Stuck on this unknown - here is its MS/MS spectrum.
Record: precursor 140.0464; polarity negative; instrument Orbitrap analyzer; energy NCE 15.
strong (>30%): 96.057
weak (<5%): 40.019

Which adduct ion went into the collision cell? [M-H]-. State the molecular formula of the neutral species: C5H7N3O2. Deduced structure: n1cnn(C)c1CC(=O)O. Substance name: 2-(1-methyl-1H-1,2,4-triazol-5-yl)acetic acid.
